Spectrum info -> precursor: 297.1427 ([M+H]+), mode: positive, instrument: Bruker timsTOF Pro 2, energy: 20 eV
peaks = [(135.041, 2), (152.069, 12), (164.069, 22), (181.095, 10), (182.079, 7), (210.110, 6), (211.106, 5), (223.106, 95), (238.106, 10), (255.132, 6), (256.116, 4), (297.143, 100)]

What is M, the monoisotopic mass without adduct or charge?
296.1348
Formula, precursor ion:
C12H20F3N2O3+
Assign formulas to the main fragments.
255.132 C10H18F3N2O2+; 238.106 C10H15F3NO2+; 223.106 C9H14F3N2O+; 210.110 C9H15F3NO+; 182.079 C7H11F3NO+; 181.095 C7H12F3N2+; 164.069 C7H9F3N+; 152.069 C6H9F3N+
Formula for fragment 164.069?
C7H9F3N+
Which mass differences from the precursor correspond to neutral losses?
C2H2O (ketene) to 255.132; C3H6O2 (C3H6O2 (methyl acetate or propionic acid)) to 223.106
What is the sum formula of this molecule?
C12H19F3N2O3
How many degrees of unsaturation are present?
3
Please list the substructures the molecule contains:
amide, piperidine, trifluoromethyl
Which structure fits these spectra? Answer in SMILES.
CCOCC(=O)N1CC(NC(C)=O)CCC1C(F)(F)F
